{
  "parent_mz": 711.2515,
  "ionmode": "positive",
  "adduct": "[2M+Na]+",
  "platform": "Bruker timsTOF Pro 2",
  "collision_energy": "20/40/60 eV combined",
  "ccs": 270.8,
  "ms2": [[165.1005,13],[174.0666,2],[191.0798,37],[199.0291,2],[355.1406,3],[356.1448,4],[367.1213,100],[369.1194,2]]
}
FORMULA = C17H20N4O2S
FRAGMENTS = 165.1005 C7H14N2NaO+
GROUPS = amide; urea; benzene ring; thiazole
SMILES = N(C(=O)Nc1nc(-c2ccccc2)cs1)C1CCCCC1C(N)=O
NAME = 2-{[(4-phenyl-1,3-thiazol-2-yl)carbamoyl]amino}cyclohexane-1-carboxamide
